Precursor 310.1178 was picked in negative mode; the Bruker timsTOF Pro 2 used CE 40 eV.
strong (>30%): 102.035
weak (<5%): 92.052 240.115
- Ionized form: [M-H]-
- What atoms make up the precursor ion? C15H15F3N3O-
- Looking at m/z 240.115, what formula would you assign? C14H14N3O-
- Composition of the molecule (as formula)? C15H16F3N3O
- Substructure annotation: amide, tertiary amine, nitrile, benzene ring, piperidine, trifluoromethyl
- Tentative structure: CN1CC(NC(=O)c2cccc(C#N)c2)CCC1C(F)(F)F
